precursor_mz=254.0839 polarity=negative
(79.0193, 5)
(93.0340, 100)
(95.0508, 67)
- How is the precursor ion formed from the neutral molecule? [M-H]-
- So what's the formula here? C12H14FNO4
- Any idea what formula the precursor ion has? C12H13FNO4-
- Annotate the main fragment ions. 95.0508 C6H7O-; 93.0340 C6H5O-; 79.0193 C5H3O-
- functional_groups: carboxylic acid; amide; pyrrolidine; furan
- Structure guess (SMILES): Cc1cc(C)c(C(=O)N2CCC(F)(C(=O)O)C2)o1
- Instrument: Bruker timsTOF Pro 2
- Energy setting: 60 eV
